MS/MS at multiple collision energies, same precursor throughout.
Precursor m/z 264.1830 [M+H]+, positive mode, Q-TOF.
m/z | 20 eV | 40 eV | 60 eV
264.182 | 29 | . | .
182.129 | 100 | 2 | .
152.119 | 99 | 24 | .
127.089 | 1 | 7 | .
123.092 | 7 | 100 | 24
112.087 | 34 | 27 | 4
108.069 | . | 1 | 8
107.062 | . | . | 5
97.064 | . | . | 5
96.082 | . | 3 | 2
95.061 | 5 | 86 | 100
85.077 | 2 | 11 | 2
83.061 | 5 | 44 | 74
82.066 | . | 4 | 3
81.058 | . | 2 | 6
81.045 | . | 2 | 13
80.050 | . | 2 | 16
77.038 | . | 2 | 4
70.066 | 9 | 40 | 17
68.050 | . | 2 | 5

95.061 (C5H7N2+) becomes the base peak at high energy, while 182.129 (C9H16N3O+) holds that role at low energy.
Annotated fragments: 182.129 C9H16N3O+; 152.119 C8H14N3+; 123.092 C7H11N2+; 112.087 C5H10N3+; 95.061 C5H7N2+; 85.077 C4H9N2+; 83.061 C4H7N2+; 81.045 C4H5N2+
Give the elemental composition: C13H21N5O
Connectivity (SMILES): CCCc1nc(CNC(C)Cn2cc(C)cn2)no1
